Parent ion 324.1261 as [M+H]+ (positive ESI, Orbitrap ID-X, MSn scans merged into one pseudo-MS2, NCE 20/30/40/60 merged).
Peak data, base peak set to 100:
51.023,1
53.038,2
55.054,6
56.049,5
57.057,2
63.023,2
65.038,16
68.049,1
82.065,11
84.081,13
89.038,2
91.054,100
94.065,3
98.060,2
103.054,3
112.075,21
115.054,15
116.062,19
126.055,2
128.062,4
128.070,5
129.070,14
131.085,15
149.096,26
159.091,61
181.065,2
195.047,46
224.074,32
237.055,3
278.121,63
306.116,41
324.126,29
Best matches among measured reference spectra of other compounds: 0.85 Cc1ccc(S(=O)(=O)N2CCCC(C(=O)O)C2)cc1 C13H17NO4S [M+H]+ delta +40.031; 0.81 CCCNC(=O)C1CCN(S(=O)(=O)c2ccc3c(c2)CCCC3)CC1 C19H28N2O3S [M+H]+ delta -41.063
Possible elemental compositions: C11H19ClF5N3 (+0.2 ppm), C19H18ClN3 (-0.3 ppm), C9H16ClF2N9 (+0.9 ppm), C16H21NO4S (-0.9 ppm); 22 CHNOPSFCl formulas within 5 ppm
Write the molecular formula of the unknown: C16H21NO4S
What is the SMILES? O=C(O)C1CCN(S(=O)(=O)c2ccc3c(c2)CCCC3)CC1
